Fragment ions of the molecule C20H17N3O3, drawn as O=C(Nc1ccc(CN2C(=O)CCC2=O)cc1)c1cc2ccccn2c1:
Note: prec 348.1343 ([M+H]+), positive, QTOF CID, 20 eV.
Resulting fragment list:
118.066 26 C8H8N+
144.045 74 C9H6NO+
249.103 100 C16H13N2O+
348.135 99 C20H18N3O3+
